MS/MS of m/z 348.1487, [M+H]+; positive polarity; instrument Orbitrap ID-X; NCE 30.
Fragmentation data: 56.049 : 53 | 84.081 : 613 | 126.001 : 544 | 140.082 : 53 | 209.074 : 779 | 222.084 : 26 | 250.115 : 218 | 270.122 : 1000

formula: C16H21N5O2S
smiles: Cc1ncsc1C(=O)N1CCCC(Oc2nccnc2N(C)C)C1
